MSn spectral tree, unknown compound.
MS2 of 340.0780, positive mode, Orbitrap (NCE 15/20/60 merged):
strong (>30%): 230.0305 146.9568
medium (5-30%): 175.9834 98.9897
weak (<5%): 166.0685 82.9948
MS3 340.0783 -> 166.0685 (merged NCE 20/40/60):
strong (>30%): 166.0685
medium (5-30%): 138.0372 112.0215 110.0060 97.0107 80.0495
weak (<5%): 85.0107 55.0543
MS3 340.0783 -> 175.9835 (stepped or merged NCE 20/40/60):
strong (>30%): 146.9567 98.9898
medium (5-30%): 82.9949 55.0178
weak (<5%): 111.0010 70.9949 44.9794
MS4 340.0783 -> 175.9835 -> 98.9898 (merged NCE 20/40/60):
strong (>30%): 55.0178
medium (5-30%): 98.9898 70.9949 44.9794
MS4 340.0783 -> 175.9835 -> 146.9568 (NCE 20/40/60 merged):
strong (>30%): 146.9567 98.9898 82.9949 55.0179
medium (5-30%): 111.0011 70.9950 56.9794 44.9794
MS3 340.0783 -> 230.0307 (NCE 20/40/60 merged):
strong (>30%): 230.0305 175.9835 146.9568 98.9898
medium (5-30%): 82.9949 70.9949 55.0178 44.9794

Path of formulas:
C14H18N3O3S2+ -(C9H12N2O)-> C5H6NO2S2+ -(CH3N)-> C4H3O2S2+
C14H18N3O3S2+ -(C5H6N2O)-> C9H12NO2S2+
{"adduct": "[M+H]+", "formula": "C14H17N3O3S2", "smiles": "Cc1ccc(OC2CCCN(S(=O)(=O)c3cccs3)C2)nn1"}
